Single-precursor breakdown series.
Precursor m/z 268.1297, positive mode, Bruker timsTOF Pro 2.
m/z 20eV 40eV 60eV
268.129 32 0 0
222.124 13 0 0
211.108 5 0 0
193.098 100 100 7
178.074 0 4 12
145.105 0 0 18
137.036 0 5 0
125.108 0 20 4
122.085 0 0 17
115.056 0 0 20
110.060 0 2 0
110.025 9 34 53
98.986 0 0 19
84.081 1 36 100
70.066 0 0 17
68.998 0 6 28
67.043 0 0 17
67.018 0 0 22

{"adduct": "[M+H]+", "fragments": "222.124 C11H16N3O2+; 193.098 C10H13N2O2+; 178.074 C9H10N2O2+; 125.108 C7H13N2+; 122.085 C7H10N2+; 68.998 C3HO2+", "formula": "C12H17N3O4", "smiles": "Cc1nc(C(C)(C)C)[nH]c(=O)c1C(=O)NCC(=O)O"}
